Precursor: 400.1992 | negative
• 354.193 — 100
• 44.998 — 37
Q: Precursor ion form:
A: [M+HCOO]-
Q: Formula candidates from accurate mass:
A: C10H27FN9O2P (+0.2 ppm), C19H25N5O2 (+0.5 ppm), C19H33NOS2 (+1.8 ppm), C11H29N7O4S (+2.3 ppm), C16H31F2NO3S (+4.9 ppm); 17 CHNOPSFCl formulas within 5 ppm
Q: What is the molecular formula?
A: C19H25N5O2
Q: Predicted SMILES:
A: C12(CCCC1NC(=O)Cn1nnc(-c3ccc(C)cc3)n1)CCOCC2
Q: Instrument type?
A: Orbitrap ID-X
Q: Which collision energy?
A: NCE 15%
